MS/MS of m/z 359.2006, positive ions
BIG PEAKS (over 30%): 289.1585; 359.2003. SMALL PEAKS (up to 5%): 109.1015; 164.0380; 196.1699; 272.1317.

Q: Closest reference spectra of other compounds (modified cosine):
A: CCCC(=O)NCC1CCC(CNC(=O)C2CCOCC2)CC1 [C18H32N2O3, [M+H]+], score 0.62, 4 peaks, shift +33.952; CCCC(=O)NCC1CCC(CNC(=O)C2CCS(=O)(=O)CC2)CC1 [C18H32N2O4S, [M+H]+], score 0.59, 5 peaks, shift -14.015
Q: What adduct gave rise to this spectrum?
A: [M+H]+
Q: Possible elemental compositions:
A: C15H24F2N6O2 (+1.2 ppm), C17H30N2O4S (+1.9 ppm), C13H29F2N4O3P (-3.4 ppm), C15H32FO6P (+3.5 ppm); 53 CHNOPSFCl formulas within 10 ppm
Q: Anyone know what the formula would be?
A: C17H30N2O4S
Q: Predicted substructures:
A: amide; sulfone
Q: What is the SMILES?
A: CCCC(=O)NCC1CCC(CNC(=O)C2CCCS2(=O)=O)CC1
Q: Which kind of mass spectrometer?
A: Bruker timsTOF Pro 2
Q: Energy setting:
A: 20 eV
Q: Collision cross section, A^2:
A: 181.4
